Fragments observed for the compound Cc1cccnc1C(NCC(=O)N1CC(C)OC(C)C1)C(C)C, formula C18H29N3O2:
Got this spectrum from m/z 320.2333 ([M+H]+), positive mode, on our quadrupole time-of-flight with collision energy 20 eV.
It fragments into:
m/z 320.2339:100(C18H30N3O2+)  177.1394:80(C11H17N2+)  148.1128:76(C10H14N+)  205.1342:21(C12H17N2O+)  173.1293:6(C8H17N2O2+)
Collision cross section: 184.0
